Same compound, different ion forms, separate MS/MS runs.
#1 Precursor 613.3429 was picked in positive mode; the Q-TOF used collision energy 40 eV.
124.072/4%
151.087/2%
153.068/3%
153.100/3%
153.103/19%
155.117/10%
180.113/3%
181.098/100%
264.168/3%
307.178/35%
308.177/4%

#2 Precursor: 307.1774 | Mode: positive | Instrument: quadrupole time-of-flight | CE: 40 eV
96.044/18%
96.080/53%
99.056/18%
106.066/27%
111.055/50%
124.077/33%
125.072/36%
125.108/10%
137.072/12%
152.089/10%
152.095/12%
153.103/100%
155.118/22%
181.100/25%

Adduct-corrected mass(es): 306.1678 from 613.3429 as [2M+H]+, 306.1701 from 307.1774 as [M+H]+.
FORMULA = C15H22N4O3
FRAGMENTS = from the [2M+H]+ precursor, 307.178 C15H23N4O3+, 181.098 C9H13N2O2+, 180.113 C9H14N3O+, 155.117 C8H15N2O+, 153.103 C8H13N2O+
SMILES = CN1CC2C(CCCN2C(=O)Nc2c(C)noc2CC)C1=O
